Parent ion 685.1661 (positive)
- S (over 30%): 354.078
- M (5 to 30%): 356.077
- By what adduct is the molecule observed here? [2M+Na]+
- Exact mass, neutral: 331.0878
- MolecularFormula: C17H17NO4S
- Top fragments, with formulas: 354.078 C17H17NNaO4S+
- Which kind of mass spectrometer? Bruker timsTOF Pro 2
- Which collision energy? 20/40/60 eV combined
- CCS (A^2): 236.7
